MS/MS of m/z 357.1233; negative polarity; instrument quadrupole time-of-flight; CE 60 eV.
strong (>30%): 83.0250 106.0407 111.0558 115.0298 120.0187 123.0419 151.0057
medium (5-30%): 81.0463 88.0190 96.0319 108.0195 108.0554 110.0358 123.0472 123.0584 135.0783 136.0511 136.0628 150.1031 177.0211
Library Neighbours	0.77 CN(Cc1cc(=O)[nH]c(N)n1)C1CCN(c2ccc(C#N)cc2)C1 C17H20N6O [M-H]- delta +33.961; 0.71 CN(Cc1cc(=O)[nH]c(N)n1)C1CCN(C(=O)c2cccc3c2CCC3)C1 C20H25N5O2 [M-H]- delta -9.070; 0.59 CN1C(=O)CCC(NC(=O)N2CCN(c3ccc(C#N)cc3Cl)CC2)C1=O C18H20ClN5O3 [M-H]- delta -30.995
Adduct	[M-H]-
Candidate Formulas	C17H19ClN6O (-0.9 ppm), C14H28ClO6P (-1.7 ppm), C17H24ClFN2OS (+6.7 ppm); 89 CHNOPSFCl formulas within 10 ppm
Formula	C17H19ClN6O
Fragments	151.0057 C7H4ClN2-, 120.0187 C5H2N3O-, 111.0558 C5H7N2O-
Smiles	CN(Cc1cc(=O)[nH]c(N)n1)C1CCN(c2cc(Cl)ccc2C#N)C1
